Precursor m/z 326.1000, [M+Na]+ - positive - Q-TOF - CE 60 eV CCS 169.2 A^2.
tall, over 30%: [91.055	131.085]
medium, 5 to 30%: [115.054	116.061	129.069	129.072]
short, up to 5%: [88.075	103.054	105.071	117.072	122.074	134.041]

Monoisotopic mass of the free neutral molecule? 303.1105
Write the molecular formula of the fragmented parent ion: C14H19F2NNaO2S+
Annotated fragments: 131.085 C10H11+; 116.061 C9H8+; 91.055 C7H7+
Which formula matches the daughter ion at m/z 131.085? C10H11+
Assign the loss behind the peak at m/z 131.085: C4H8F2NNaO2S
Which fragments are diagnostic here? 91.055 = benzyl/tropylium
Molecular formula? C14H19F2NO2S
Rings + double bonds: 5
Functional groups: sulfonamide; benzene ring
Structure, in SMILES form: C(C)(F)(F)CCS(=O)(=O)NC1CCCc2ccccc21
Identify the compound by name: 3,3-difluoro-N-(1,2,3,4-tetrahydronaphthalen-1-yl)butane-1-sulfonamide
